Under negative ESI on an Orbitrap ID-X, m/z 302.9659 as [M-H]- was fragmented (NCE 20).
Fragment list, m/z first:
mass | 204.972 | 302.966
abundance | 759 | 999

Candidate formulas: C5H9ClF3O7P (+1.7 ppm), C9H9N2O4PS2 (-3.2 ppm), C7F3N6O3P (+3.3 ppm), C10H9ClN2O3S2 (-3.7 ppm), C6H11Cl2N4O2PS (+4.7 ppm); 37 CHNOPSFCl formulas within 5 ppm
Which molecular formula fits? C10H9ClN2O3S2
Unsaturation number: 7
What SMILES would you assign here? COc1cc(S(=O)(=O)Nc2nccs2)ccc1Cl
